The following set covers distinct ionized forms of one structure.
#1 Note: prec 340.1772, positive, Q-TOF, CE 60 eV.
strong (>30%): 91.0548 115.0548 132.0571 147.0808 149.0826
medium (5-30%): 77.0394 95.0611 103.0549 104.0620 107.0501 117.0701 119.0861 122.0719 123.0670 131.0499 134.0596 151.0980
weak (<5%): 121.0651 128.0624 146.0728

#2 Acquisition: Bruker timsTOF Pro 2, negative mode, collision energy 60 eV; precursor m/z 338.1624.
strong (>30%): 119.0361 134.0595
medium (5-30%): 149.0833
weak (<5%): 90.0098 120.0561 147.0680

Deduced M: 339.1699 from 340.1772 as [M+H]+; 339.1697 from 338.1624 as [M-H]-.
Molecular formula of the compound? C18H21N5O2. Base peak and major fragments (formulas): from the [M-H]- precursor, 149.0833 C7H9N4-; 134.0595 C8H8NO-; 119.0361 C5H3N4-. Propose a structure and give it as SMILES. CCc1nn(C)c2[nH]nc(NC(=O)C3CCc4ccc(OC)cc43)c12.
